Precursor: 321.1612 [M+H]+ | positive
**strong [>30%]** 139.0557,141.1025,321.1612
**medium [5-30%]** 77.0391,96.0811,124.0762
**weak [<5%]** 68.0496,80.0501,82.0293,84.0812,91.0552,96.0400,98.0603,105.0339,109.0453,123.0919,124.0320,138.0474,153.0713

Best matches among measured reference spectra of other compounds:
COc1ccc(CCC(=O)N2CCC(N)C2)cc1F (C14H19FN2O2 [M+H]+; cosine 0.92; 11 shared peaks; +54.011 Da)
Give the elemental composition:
C17H21FN2O3
Degrees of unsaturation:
8
Structure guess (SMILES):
COc1ccc(CCC(=O)N2CCCC3C(=O)NCC32)cc1F
MS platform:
Bruker timsTOF Pro 2
Which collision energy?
20/40/60 eV combined
Collision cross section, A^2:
162.0
